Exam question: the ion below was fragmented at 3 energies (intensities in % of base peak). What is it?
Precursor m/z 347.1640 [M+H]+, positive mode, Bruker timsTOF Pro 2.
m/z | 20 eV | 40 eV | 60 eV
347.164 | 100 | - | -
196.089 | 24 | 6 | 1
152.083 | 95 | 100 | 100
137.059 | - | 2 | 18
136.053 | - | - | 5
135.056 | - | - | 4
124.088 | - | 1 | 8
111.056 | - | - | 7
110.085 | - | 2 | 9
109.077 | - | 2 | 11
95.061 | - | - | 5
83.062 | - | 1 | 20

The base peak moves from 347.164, C18H24ClN4O+, at the lowest energy to 152.083, C7H10N3O+, at the highest.
{"fragments": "196.089 C11H15ClN+, 152.083 C7H10N3O+, 109.077 C6H9N2+, 83.062 C4H7N2+", "formula": "C18H23ClN4O", "smiles": "c1cc(Cl)cc(C2CCN(C(=O)Nc3c(C)nn(C)c3C)CC2)c1"}
